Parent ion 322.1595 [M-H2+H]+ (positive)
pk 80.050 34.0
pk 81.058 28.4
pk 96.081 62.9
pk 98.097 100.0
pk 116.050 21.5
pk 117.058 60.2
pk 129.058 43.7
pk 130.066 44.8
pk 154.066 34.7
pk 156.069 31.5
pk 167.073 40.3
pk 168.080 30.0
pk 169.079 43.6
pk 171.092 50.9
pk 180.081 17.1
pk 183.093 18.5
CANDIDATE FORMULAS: C11H20F3N7O (-0.8 ppm), C24H21N (+1.5 ppm), C16H25N3O2S (+3.5 ppm), C17H26NO3P (+8.8 ppm); 27 CHNOPSFCl formulas within 10 ppm
FORMULA: C16H25N3O2S
FRAGMENTS: 117.058 C8H7N+, 98.097 C6H12N+, 96.081 C6H10N+
NAME: N-ethyl-1-[(piperidin-4-yl)methyl]-2,3-dihydro-1H-indole-6-sulfonamide
SMILES: CCNS(=O)(=O)c1ccc2c(c1)N(CC1CCNCC1)CC2
INSTRUMENT: Bruker timsTOF Pro 2
COLLISION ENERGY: 60 eV
